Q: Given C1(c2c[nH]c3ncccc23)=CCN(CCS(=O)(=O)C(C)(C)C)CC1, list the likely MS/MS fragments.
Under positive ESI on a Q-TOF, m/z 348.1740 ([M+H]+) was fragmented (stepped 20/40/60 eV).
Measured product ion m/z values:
Strong:
171.0930
Medium:
104.0173; 122.0280; 156.0694; 178.0908; 200.1194; 348.1750
Weak:
119.0614; 131.0614; 169.0775; 183.0906; 198.1038; 226.1351
